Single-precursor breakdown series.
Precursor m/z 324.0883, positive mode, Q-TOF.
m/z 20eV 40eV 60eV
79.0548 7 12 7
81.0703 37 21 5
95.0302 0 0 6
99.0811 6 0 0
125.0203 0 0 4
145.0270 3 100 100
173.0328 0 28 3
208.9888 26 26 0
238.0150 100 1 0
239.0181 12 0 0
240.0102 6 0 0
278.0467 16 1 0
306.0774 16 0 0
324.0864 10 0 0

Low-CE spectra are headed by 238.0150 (C8H7F3NO2S+); high-CE spectra are headed by 145.0270 (C7H4F3+).
Q: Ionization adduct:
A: [M+H]+
Q: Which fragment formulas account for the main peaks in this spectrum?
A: 306.0774 C13H15F3NO2S+; 278.0467 C11H11F3NO2S+; 238.0150 C8H7F3NO2S+; 208.9888 C7H4F3O2S+; 145.0270 C7H4F3+; 81.0703 C6H9+; 79.0548 C6H7+
Q: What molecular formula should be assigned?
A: C13H16F3NO3S
Q: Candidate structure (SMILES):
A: C1COC(CCNS(=O)(=O)c2ccc(C(F)(F)F)cc2)C1
Q: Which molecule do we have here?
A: N-[2-(oxolan-2-yl)ethyl]-4-(trifluoromethyl)benzene-1-sulfonamide
